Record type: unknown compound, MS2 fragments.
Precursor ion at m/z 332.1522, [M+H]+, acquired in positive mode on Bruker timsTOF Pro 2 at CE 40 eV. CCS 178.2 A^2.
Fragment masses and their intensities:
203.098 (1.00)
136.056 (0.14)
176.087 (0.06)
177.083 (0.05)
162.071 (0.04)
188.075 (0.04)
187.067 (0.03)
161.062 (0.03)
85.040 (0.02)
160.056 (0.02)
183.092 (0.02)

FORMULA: C16H18FN5O2
NAME: N-{1-[1-(4-fluorophenyl)-5-methyl-1H-pyrazol-4-yl]ethyl}-2-oxoimidazolidine-4-carboxamide
SMILES: Cc1c(C(C)NC(=O)C2CNC(=O)N2)cnn1-c1ccc(F)cc1
